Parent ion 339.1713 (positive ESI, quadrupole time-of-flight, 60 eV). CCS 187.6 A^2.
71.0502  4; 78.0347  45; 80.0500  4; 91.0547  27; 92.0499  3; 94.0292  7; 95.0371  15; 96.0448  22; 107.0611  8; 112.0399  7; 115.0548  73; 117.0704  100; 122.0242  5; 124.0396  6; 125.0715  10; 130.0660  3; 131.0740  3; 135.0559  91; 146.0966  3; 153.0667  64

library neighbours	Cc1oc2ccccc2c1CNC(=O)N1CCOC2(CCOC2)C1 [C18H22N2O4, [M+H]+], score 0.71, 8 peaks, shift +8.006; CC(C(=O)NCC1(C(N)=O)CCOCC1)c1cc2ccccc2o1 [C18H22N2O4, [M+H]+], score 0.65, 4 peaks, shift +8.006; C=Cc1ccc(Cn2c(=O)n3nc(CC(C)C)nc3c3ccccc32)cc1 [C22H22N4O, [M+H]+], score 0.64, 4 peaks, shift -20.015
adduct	[M+H]+
candidate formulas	C13H28ClN4O2P (+0.5 ppm), C20H22N2O3 (+2.9 ppm), C13H19FN8O2 (+7.5 ppm); 45 CHNOPSFCl formulas within 10 ppm
formula	C20H22N2O3
precursor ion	C20H23N2O3+
fragments	135.0559 C7H7N2O+, 117.0704 C9H9+, 115.0548 C9H7+
diagnostic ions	91.0547 = benzyl/tropylium
smiles	C1c2ccccc2CC1N(C)C(=O)c1ccnc(OC2CCOC2)c1
